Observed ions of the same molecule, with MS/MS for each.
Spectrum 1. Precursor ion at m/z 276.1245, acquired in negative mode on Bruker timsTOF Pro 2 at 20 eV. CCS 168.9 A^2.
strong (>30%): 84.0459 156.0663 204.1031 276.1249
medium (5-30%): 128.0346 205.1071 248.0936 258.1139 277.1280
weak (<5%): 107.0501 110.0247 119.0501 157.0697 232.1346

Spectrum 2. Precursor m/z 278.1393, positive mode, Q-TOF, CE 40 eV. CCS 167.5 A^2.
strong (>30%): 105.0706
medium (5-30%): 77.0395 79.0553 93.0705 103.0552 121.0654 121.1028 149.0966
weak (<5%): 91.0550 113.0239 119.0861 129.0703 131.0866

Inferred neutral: 277.1318 from 276.1245 as [M-H]-; 277.1320 from 278.1393 as [M+H]+
Q: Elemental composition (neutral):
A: C15H19NO4
Q: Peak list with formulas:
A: from the [M-H]- precursor, 258.1139 C15H16NO3-; 248.0936 C13H14NO4-; 204.1031 C12H14NO2-; 128.0346 C5H6NO3-; 84.0459 C4H6NO-
Q: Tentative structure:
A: CCOc1cc(C)ccc1CNC(=O)C1CC1C(=O)O
